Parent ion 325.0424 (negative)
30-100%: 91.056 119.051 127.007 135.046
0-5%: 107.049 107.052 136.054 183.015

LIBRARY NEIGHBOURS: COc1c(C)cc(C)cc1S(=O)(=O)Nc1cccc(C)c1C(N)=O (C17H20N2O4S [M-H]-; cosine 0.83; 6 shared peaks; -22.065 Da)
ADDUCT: [M-H]-
FORMULA: C14H15ClN2O3S
PRECURSOR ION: C14H14ClN2O3S-
FRAGMENTS: 127.007 C5H4ClN2-; 119.051 C8H7O-; 91.056 C7H7-
GROUPS: methoxy; sulfonamide; benzene ring; pyridine; aryl chloride
SMILES: COc1cc(S(=O)(=O)Nc2ccc(Cl)cn2)c(C)cc1C
INSTRUMENT: Bruker timsTOF Pro 2
COLLISION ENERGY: 60 eV
CCS: 173.0
